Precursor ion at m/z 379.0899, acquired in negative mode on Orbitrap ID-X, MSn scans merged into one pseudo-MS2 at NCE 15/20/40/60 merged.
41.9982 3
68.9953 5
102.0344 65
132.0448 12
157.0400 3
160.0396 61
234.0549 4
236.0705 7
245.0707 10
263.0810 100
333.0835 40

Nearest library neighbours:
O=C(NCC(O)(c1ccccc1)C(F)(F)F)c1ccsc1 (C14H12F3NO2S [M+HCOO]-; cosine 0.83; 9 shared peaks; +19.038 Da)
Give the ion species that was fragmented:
[M+HCOO]-
Molecule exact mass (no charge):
334.0929
Which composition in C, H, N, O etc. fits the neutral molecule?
C17H13F3N2O2
Elemental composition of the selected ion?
C18H14F3N2O4-
Which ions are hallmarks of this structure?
41.9982 = cyanate
Report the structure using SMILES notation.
N#Cc1cccc(C(=O)NCC(O)(c2ccccc2)C(F)(F)F)c1
